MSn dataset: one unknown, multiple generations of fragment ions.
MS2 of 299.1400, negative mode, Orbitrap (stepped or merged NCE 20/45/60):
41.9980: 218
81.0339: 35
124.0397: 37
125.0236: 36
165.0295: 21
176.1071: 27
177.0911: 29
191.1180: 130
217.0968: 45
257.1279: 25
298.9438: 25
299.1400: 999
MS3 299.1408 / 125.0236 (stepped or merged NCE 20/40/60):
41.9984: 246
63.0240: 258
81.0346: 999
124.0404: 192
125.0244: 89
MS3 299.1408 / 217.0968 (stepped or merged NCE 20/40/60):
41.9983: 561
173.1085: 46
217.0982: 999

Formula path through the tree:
C17H19N2O3-, minus C5H6O gives C12H13N2O2-
{"adduct": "[M-H]-", "formula": "C17H20N2O3", "name": "N'-(4-tert-butylbenzoyl)-2-methyl-3-furohydrazide", "smiles": "Cc1occc1C(=O)NNC(=O)c1ccc(C(C)(C)C)cc1"}
